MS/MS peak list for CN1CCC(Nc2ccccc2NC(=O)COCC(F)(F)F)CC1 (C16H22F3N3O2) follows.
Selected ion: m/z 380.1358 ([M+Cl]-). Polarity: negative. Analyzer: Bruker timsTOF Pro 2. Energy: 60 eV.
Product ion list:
S above 30% of base peak: 79.0001, 107.0620, 117.0459, 131.0614, 133.0404. M 5-30%: 116.0509, 144.0456, 145.0407, 202.1371, 204.1495. W below 5%: 68.9953, 118.0444, 132.0325, 133.0762, 143.0600, 145.0774, 146.0495, 168.0577.
CCS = 188.0
